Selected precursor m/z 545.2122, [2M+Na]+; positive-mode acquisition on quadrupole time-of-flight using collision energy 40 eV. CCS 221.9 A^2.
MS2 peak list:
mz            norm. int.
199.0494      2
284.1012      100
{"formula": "C13H15N3O3", "fragments": "284.1012 C13H15N3NaO3+", "rdbe": "8", "groups": "carboxylic acid; amide; benzene ring; pyrazole", "smiles": "CC(CC(=O)O)NC(=O)c1nn(C)c2ccccc12"}
